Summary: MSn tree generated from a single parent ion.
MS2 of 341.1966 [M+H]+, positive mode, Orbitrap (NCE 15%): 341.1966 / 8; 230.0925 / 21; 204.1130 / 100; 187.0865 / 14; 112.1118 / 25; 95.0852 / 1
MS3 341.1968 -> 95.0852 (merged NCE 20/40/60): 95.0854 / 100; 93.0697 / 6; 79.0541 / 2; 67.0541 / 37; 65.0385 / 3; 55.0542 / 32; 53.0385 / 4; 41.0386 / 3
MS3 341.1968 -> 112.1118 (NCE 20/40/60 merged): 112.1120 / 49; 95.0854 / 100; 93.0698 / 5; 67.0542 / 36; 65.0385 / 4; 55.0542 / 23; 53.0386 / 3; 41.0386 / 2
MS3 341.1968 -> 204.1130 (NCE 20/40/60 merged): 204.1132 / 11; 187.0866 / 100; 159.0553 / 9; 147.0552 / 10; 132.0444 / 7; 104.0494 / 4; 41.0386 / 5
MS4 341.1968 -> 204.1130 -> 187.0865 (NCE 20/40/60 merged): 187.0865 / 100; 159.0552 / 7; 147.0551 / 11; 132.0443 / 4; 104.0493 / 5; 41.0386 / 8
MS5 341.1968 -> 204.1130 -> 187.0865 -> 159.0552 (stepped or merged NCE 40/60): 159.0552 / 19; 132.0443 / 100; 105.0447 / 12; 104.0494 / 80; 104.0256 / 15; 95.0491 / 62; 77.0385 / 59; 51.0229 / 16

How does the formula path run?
C19H25N4O2+ -(C12H14N4O2)-> C7H11+
C19H25N4O2+ -(C12H11N3O2)-> C7H14N+
C19H25N4O2+ -(C8H11NO)-> C11H14N3O+ -(H3N)-> C11H11N2O+ -(C2H4)-> C9H7N2O+
formula: C19H24N4O2
smiles: CC(Cn1ncc2ccccc2c1=O)NC(=O)NC1CC2CCC1C2
